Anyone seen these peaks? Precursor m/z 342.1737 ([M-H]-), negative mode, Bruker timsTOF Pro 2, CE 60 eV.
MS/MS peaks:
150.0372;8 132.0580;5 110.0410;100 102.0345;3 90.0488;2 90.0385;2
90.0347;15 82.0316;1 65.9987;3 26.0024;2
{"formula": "C18H22FN5O", "smiles": "c1cc(F)cc(NC(=O)CN2CCCN(c3ccc(C)nn3)CC2)c1"}
